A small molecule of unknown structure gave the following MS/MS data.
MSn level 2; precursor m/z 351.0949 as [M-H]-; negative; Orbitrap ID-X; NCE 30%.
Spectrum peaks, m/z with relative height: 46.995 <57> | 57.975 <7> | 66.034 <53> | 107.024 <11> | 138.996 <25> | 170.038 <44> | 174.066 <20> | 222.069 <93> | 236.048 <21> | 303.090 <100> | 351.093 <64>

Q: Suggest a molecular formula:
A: C15H20N4O2S2
Q: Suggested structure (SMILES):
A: C(CC(C(=O)Nc1nnc(C2CCCO2)s1)n1cccc1)SC
